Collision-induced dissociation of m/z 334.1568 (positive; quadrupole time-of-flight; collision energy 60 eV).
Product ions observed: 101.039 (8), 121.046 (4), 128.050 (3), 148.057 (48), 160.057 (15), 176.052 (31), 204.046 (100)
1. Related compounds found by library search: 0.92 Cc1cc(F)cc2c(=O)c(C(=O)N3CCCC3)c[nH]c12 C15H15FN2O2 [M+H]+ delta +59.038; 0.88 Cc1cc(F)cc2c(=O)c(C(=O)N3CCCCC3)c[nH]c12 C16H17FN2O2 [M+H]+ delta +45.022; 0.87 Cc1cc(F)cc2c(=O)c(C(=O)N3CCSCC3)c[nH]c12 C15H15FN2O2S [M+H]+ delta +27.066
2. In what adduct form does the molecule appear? [M+H]+
3. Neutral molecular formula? C17H20FN3O3
4. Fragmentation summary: 204.046 C11H7FNO2+; 176.052 C10H7FNO+; 160.057 C10H7FN+; 148.057 C9H7FN+
5. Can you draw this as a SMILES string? CC(C)(C)NC(=O)CNC(=O)c1c[nH]c2c(C)cc(F)cc2c1=O
6. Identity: N-tert-butyl-2-[(6-fluoro-8-methyl-4-oxo-1,4-dihydroquinolin-3-yl)formamido]acetamide
